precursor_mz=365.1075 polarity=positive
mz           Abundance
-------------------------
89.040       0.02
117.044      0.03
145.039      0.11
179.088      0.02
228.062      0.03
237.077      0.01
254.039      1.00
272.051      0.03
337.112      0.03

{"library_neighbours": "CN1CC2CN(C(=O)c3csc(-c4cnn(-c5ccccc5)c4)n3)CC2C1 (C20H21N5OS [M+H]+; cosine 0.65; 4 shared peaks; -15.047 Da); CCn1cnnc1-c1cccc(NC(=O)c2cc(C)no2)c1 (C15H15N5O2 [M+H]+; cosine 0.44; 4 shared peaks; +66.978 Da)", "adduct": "[M+H-NH3]+", "formula": "C19H19N5O2S", "smiles": "s1cccc1-c1nc(C(=O)N2CCCCC2C(N)=O)nn1-c1ccccc1", "instrument": "Bruker timsTOF Pro 2", "collision_energy": "40 eV", "ccs": "192.1"}
